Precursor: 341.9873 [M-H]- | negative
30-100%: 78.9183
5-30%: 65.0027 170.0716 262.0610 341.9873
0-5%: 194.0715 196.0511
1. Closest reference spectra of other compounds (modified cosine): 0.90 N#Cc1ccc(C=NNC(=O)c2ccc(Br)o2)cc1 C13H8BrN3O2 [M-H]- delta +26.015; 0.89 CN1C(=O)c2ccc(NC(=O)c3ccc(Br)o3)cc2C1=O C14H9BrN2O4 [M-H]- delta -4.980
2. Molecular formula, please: C15H10BrN3O2
3. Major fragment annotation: 262.0610 C15H8N3O2-; 170.0716 C10H8N3-; 78.9183 Br-; 65.0027 C4HO-
4. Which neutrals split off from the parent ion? BrH (hydrogen bromide) to 262.0610
5. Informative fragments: 78.9183 = bromide
6. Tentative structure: O=C(Nc1cnc(-c2ccccc2)nc1)c1ccc(Br)o1
7. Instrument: Orbitrap ID-X
8. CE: NCE 30%
